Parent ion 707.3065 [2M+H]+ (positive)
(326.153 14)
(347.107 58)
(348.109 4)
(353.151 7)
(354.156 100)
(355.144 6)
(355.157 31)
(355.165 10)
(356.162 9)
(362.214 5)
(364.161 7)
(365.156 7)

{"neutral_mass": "353.1488", "formula": "C18H19N5O3", "precursor_ion": "C36H39N10O6+", "instrument": "Bruker timsTOF Pro 2", "collision_energy": "20 eV", "ccs": "249.2"}
